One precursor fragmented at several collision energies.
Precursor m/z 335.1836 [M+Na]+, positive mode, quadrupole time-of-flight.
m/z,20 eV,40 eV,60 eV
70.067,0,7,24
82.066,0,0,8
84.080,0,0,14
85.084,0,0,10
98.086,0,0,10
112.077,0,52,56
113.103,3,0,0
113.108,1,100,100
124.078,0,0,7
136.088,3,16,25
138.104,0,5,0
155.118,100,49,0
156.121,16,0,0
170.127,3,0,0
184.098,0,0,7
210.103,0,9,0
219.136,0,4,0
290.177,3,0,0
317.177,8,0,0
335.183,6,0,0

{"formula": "C18H24N4O", "smiles": "CC(c1ccccc1)N1CCC(NC(=O)C(C)n2ccnc2)C1"}
